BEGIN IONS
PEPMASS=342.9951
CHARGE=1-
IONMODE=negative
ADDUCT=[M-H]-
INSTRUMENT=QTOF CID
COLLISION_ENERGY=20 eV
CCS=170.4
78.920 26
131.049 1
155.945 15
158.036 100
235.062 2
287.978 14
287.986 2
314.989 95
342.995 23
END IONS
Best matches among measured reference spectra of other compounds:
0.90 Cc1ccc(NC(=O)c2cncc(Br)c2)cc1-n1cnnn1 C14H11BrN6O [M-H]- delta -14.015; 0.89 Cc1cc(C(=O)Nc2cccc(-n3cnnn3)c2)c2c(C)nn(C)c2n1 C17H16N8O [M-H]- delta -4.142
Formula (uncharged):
C13H9BrN6O
Write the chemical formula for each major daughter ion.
155.945 C5H3BrN-, 78.920 Br-
Name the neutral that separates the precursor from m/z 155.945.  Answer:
C8H5N5O
Top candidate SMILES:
c1(Br)cncc(C(=O)Nc2ccc(-n3cnnn3)cc2)c1
